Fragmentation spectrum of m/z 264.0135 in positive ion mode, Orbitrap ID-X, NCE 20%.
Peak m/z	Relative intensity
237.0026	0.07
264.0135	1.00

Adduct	[M+H]+
Neutral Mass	263.0058
Precursor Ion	C11H11BrN3+
Formula	C11H10BrN3
Rdbe	8
Class	Benzodiazines
Groups	benzene ring; pyrimidine; aryl bromide
Smiles	C=CCNc1ncnc2ccc(Br)cc12
Name	SMER28
